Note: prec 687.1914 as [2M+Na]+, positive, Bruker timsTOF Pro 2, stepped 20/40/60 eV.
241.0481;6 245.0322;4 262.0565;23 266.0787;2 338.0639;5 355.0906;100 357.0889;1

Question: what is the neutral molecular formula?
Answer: C16H16N2O6
Question: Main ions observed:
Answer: 355.0906 C16H16N2NaO6+, 338.0639 C16H13NNaO6+
Question: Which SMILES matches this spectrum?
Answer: NC(=O)CC(NC(=O)c1ccc(COc2ccccc2)o1)C(=O)O
Question: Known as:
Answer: 3-carbamoyl-2-{[5-(phenoxymethyl)furan-2-yl]formamido}propanoic acid
